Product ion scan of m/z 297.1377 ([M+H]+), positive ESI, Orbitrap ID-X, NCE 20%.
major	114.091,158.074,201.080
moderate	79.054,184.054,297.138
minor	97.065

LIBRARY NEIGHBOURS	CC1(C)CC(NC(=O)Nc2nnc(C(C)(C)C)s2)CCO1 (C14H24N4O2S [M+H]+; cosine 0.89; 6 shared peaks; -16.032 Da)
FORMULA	C13H20N4O2S
PRECURSOR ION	C13H21N4O2S+
FRAGMENTS	201.080 C7H13N4OS+; 184.054 C7H10N3OS+; 158.074 C6H12N3S+; 114.091 C6H12NO+; 79.054 C6H7+
RDBE	6
SMILES	CC(C)(C)c1nsc(NC(=O)NC2C=CC(CO)C2)n1
